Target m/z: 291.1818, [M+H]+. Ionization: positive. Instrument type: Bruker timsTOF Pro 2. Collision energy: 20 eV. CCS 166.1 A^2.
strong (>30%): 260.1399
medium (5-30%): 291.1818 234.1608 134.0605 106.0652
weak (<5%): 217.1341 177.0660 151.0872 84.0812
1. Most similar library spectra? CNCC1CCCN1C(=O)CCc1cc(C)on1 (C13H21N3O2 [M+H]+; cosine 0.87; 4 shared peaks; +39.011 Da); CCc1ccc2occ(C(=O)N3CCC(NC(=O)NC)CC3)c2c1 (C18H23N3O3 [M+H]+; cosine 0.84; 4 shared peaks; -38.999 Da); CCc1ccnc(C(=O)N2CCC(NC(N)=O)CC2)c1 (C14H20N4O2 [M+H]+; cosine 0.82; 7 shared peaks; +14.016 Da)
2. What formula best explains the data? C15H22N4O2
3. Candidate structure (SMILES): CNC(=O)NC1CCN(C(=O)c2ncc(C)cc2C)CC1
